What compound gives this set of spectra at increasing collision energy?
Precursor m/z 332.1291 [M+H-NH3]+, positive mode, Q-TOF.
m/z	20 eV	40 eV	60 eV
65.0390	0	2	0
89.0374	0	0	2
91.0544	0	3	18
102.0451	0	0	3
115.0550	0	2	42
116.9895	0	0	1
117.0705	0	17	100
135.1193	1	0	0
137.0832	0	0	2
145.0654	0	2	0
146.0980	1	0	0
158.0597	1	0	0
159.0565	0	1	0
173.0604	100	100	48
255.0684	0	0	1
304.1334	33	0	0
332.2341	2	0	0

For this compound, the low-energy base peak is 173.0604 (C11H9O2+) and the high-energy base peak is 117.0705 (C9H9+).
Formula: C21H20N2O3
Propose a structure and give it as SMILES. Cc1cc2cc(C(=O)N3Cc4ccccc4CC3C(N)=O)oc2cc1C
